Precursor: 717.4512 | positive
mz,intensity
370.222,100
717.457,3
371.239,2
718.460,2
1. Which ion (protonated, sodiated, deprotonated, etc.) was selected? [2M+Na]+
2. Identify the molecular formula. C18H29N5O2
3. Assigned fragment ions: 370.222 C18H29N5NaO2+
4. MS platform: Bruker timsTOF Pro 2
5. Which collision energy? 20 eV
6. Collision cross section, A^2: 259.3
